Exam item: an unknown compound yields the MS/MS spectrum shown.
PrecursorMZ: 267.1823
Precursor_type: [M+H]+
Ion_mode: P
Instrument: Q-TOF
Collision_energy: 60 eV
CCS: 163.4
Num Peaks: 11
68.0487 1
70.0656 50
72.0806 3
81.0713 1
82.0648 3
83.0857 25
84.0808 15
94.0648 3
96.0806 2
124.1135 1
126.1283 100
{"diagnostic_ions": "70.0656 = pyrrolinium (proline/pyrrolidine immonium)", "formula": "C13H22N4O2", "smiles": "Cc1nc(CNC(=O)C(C)N2C(C)CCC2C)no1"}
